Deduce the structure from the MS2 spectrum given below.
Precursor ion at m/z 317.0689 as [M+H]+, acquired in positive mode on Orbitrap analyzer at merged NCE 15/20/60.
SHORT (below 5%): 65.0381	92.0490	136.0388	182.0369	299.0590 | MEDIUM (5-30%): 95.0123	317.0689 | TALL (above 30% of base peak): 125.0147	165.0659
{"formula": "C16H13ClN2O3", "smiles": "O=C(Cc1ccccc1Cl)NCc1cc(-c2ccco2)on1"}
